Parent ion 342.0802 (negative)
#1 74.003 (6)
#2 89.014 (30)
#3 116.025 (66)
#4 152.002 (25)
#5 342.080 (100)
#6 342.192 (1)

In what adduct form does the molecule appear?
[M-H]-
Molecular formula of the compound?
C13H18ClN5O2S
Key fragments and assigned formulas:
152.002 C6H3ClN3-, 116.025 C6H2N3-
What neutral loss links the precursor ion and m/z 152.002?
C7H14N2O2S
Which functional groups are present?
sulfonamide, pyridine, aryl chloride
Candidate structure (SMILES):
C1CCCCN(S(=O)(=O)NCc2nnc3ccc(Cl)cn23)C1
Which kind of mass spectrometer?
Bruker timsTOF Pro 2
Energy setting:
stepped 20/40/60 eV
CCS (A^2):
177.1
